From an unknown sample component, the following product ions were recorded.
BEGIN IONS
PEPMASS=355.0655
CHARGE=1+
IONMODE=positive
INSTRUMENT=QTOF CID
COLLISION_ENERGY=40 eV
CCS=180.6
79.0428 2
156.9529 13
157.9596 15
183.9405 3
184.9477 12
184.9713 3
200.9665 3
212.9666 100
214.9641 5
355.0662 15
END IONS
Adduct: [M+H]+
Formula: C15H19BrN2O3
Groups: carboxylic acid, amide, pyridine, aryl bromide
Smiles: C1(C(CNC(=O)c2ccncc2Br)C(=O)O)CCCCC1
Name: 3-[(3-bromopyridin-4-yl)formamido]-2-cyclohexylpropanoic acid
